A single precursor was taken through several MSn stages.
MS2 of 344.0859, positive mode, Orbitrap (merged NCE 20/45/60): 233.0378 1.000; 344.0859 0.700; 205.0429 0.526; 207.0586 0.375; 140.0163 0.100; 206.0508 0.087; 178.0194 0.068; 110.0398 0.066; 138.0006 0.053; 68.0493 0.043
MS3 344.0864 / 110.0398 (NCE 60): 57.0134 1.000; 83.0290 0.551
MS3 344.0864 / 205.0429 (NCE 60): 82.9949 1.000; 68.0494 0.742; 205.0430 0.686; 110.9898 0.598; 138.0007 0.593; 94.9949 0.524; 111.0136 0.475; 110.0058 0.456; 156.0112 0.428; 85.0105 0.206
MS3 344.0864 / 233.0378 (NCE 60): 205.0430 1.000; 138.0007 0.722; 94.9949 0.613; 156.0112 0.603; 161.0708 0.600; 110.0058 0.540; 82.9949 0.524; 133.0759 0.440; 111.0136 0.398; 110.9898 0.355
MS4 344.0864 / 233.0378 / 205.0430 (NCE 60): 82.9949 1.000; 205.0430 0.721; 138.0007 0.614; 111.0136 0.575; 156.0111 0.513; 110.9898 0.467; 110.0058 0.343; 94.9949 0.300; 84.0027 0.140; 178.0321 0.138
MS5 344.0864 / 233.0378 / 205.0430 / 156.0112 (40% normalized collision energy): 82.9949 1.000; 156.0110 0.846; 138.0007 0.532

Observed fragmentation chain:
C17H15FN3O2S+, minus C11H10N2O2S gives C6H5FN+
C17H15FN3O2S+, minus C7H6FNO gives C10H9N2OS+
C17H15FN3O2S+, minus C6H6FN gives C11H9N2O2S+, minus CO gives C10H9N2OS+
1. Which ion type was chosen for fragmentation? [M+H]+
2. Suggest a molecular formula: C17H14FN3O2S
3. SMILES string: Cc1c(C(=O)Nc2ccc(F)cc2)sc2nc3n(c(=O)c12)CCC3
